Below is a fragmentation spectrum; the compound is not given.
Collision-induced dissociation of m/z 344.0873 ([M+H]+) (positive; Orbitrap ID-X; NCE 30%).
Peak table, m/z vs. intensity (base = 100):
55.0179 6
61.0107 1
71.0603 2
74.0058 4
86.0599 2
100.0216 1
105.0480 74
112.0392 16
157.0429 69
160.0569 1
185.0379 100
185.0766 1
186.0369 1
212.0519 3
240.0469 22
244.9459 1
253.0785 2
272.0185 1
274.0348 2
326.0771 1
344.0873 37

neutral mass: 343.0802
precursor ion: C14H16F2N3O3S+
formula: C14H15F2N3O3S
smiles: CN=C1SC(CC(=O)Nc2ccc(OC(F)F)cc2)C(=O)N1C
